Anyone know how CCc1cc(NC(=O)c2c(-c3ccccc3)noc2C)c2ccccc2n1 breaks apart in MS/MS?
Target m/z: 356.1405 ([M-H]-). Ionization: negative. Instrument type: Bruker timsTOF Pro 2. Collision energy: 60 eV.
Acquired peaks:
65.9998 39
82.0305 653
115.0426 415
116.0509 370
117.0457 114
129.0588 21
143.0623 51
156.0697 999
169.0773 133
171.0924 928
194.0832 25
